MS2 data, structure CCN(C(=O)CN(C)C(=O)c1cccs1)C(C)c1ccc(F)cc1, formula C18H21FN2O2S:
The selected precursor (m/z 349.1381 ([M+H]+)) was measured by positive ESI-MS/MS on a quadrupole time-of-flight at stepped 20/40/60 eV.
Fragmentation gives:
strong (>30%): 110.990 [C5H3OS+] 154.031 154.035 198.084
medium (5-30%): 145.076 202.980 230.080 233.169
Ion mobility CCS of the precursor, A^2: 259.0
